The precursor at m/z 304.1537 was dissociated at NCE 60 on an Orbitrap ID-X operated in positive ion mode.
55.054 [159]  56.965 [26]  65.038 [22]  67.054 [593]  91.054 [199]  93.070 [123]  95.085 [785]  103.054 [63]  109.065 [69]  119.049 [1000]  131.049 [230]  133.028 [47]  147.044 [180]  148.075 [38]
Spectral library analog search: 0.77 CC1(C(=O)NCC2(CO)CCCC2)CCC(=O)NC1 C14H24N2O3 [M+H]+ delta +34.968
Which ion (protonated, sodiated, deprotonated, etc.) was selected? [M+H]+
Proposed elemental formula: C17H21NO4
